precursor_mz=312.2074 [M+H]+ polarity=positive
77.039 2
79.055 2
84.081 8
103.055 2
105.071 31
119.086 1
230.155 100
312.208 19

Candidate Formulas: C19H25N3O (+1.2 ppm), C14H25F4N3 (+5.3 ppm), C14H31FNO3P (-7.8 ppm); 16 CHNOPSFCl formulas within 10 ppm
Formula: C19H25N3O
Diagnostic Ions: 77.039 = phenyl
Smiles: Cc1ccccc1CCC(=O)N1CCCC1Cn1ccnc1C
Instrument: Bruker timsTOF Pro 2
Collision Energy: stepped 20/40/60 eV
Ccs: 166.0
